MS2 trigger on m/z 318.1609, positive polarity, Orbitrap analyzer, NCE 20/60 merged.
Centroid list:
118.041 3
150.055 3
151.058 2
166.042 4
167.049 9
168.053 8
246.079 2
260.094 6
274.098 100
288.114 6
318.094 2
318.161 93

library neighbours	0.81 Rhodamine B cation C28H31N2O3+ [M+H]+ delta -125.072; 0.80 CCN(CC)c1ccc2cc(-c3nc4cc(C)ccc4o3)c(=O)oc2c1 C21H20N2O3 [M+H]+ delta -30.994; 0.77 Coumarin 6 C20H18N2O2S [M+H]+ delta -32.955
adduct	[M]+
formula	C20H20N3O+
smiles	CC[N+](CC)=c1ccc2nc3c(cc(N)c4ccccc43)oc-2c1
name	nile blue(1+)
